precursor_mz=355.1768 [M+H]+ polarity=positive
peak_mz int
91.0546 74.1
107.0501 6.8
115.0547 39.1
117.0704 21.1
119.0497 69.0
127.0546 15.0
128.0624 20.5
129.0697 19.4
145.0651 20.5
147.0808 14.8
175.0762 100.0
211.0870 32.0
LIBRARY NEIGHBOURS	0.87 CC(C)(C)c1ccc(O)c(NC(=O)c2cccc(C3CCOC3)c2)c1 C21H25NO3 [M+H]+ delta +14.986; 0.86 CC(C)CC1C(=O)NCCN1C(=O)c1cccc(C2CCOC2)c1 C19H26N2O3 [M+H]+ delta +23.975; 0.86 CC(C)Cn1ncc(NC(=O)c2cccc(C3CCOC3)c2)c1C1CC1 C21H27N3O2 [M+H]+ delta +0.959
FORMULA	C19H22N4O3
FRAGMENTS	211.0870 C13H11N2O+; 175.0762 C11H11O2+; 119.0497 C8H7O+; 115.0547 C9H7+; 91.0546 C7H7+
RDBE	11
SMILES	O=C(Cn1cc(NC(=O)c2cccc(C3CCOC3)c2)cn1)NC1CC1
NAME	N-{1-[(cyclopropylcarbamoyl)methyl]-1H-pyrazol-4-yl}-3-(oxolan-3-yl)benzamide
INSTRUMENT	Bruker timsTOF Pro 2
COLLISION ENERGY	60 eV
CCS	199.6
